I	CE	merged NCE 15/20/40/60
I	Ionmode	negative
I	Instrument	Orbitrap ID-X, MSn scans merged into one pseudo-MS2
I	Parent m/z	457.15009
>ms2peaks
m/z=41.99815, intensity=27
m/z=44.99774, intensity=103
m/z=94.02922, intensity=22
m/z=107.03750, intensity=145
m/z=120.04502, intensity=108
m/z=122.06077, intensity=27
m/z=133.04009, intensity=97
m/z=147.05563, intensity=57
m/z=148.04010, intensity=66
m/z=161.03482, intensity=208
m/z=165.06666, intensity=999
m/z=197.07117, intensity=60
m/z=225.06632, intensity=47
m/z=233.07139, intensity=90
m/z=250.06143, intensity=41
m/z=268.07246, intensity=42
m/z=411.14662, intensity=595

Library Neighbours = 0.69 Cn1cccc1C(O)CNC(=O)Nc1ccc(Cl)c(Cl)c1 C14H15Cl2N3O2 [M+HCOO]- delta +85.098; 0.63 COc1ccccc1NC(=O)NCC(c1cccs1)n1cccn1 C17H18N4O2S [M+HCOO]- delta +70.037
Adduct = [M+HCOO]-
Neutral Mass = 412.1535
Formula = C24H20N4O3
Name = N-[2-(1H-indol-3-yl)ethyl]-2-(5-oxopyrido[2,3-b][1,5]benzoxazepin-6(5H)-yl)acetamide
Smiles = O=C(CN1C(=O)c2cccnc2Oc2ccccc21)NCCc1c[nH]c2ccccc12
